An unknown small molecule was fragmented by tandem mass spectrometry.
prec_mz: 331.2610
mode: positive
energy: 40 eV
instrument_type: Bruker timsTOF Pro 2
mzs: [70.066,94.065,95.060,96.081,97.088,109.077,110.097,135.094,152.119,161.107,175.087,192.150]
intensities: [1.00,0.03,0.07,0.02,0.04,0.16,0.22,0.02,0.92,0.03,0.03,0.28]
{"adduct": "[M+H]+", "formula": "C18H30N6", "groups": "tertiary amine, piperidine, pyrazole", "smiles": "Cc1cnn(CCN(C)CC2CCCN(C)C2c2ccnn2C)c1"}
